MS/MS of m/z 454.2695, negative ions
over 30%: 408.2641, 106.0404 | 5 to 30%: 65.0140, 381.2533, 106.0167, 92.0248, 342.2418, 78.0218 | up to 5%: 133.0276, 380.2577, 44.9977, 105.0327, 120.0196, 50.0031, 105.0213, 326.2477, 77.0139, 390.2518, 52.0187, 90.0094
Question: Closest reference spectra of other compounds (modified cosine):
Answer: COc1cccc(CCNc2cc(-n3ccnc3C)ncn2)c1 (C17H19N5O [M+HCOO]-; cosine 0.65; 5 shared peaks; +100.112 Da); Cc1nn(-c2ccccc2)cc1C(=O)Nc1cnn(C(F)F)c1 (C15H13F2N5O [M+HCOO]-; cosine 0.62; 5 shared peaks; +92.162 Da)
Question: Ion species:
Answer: [M+HCOO]-
Question: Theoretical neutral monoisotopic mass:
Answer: 409.2729
Question: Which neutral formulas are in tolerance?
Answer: C15H33F2N9O2 (-3.0 ppm), C25H35N3O2 (-4.0 ppm), C20H41ClFN3S (+4.7 ppm); 17 CHNOPSFCl formulas within 5 ppm
Question: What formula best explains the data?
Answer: C25H35N3O2
Question: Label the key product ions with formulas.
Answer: 408.2641 C25H34N3O2-; 106.0404 C5H4N3-; 65.0140 C3HN2-
Question: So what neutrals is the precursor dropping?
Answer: CH2O2 (formic acid from the adduct) to 408.2641
Question: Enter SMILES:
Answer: CC1(O)CCC2C(CCC3C2CCC2(C)C(C(=O)Cn4cc(C#N)cn4)CCC32)C1
Question: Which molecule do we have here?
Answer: Zuranolone
Question: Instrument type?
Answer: Orbitrap ID-X
Question: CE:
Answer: 60% (normalized)
